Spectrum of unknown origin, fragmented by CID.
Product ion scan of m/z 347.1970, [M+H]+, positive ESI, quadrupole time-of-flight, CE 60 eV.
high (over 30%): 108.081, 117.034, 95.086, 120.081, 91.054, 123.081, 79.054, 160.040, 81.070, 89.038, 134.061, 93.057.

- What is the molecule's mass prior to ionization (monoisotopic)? 346.1893
- Parent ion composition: C19H27N2O4+
- Main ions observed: 160.040 C9H6NO2+; 123.081 C8H11O+; 120.081 C8H10N+; 117.034 C8H5O+; 108.081 C7H10N+; 95.086 C7H11+; 91.054 C7H7+; 79.054 C6H7+
- How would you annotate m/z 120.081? C8H10N+
- From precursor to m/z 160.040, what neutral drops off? C10H21NO2
- Formula: C19H26N2O4
- Double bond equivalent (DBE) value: 8
- Structural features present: carboxylic acid; amide; benzene ring
- Give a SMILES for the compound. Cc1ccc(C(=O)NC)cc1NC(=O)CC1(CC(=O)O)CCCCC1
